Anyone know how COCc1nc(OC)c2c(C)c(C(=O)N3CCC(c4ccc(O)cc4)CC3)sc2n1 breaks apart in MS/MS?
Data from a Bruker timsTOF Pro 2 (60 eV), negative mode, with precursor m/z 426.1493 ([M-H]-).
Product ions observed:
70.9958 = 4; 119.0506 = 100 (C8H7O-); 132.0602 = 7; 163.9836 = 7; 195.0193 = 4; 208.0314 = 10 (C9H8N2O2S-); 216.0432 = 7; 396.1026 = 10 (C20H18N3O4S-)
Ion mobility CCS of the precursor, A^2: 224.0
